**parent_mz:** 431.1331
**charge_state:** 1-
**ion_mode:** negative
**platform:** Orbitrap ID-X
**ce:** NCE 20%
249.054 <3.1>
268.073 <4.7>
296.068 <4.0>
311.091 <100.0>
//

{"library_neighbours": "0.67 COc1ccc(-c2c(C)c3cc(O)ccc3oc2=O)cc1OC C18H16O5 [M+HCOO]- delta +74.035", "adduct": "[M-H]-", "formula": "C22H24O9", "precursor_ion": "C22H23O9-", "fragments": "311.091 C18H15O5-, 296.068 C17H12O5-, 268.073 C16H12O4-", "class": "Benzenoids > Anthracenes", "np_class": "Polyketides; Polycyclic aromatic polyketides; Anthraquinones and anthrones", "smiles": "COc1c(O)ccc2c1C(=O)c1c(O)cc(C)cc1C2C1OC(CO)C(O)C(O)C1O", "name": "Homonataloin B", "main_genus": "Aloe"}
